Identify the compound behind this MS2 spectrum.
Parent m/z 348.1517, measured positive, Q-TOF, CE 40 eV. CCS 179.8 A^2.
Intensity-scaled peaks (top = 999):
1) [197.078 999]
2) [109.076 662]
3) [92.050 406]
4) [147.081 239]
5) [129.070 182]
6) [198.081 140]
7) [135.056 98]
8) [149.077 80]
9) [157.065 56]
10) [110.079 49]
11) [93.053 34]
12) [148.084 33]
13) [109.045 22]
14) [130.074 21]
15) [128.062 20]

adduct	[M+H]+
neutral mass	347.1445
precursor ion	C18H20F2N3O2+
fragments	197.078 C11H11F2O+, 157.065 C11H9O+, 149.077 C10H10F+, 147.081 C10H11O+, 135.056 C7H7N2O+, 129.070 C10H9+, 109.076 C6H9N2+, 92.050 C6H6N+
formula	C18H19F2N3O2
rdbe	10
groups	urea; benzene ring; pyridine
smiles	O=C(NCc1ccccn1)NC1CCCc2cc(OC(F)F)ccc21
